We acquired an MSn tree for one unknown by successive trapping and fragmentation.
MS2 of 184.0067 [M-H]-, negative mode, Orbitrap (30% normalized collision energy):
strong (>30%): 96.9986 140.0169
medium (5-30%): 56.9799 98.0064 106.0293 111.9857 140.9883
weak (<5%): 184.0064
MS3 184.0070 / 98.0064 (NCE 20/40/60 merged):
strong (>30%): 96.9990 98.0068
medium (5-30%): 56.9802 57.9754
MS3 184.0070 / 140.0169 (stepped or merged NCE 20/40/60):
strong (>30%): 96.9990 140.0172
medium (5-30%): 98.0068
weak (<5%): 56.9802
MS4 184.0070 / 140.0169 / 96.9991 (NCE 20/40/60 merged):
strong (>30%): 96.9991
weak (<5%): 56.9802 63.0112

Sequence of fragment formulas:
C7H6NO3S-, minus C3H2O3 gives C4H4NS-
C7H6NO3S-, minus CO2 gives C6H6NOS-, minus C2H3O gives C4H3NS-
Which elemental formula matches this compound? C7H7NO3S
What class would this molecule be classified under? N-arylamides
Report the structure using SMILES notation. CC(=O)Nc1ccc(C(=O)O)s1
